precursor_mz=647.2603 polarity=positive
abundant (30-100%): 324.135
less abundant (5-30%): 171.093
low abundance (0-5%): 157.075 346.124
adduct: [2M+H]+
formula: C18H17N3O3
smiles: Cn1cc(-c2cccc(CNC(=O)c3cc(O)cc(O)c3)c2)cn1
instrument: Bruker timsTOF Pro 2
collision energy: stepped 20/40/60 eV
ccs: 243.0
